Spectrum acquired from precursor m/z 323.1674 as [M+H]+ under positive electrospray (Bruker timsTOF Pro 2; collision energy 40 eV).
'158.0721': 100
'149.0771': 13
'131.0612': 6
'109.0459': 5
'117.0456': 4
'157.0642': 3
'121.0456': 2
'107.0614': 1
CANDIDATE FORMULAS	C19H19FN4 (+2.3 ppm), C12H27N4O2PS (+2.8 ppm), C15H25ClF2N2O (-6.9 ppm), C10H23ClN8O2 (-9.7 ppm); 33 CHNOPSFCl formulas within 10 ppm
FORMULA	C19H19FN4
SMILES	Fc1cccc(C2(CNC(c3cccnc3)c3ncc[nH]3)CC2)c1
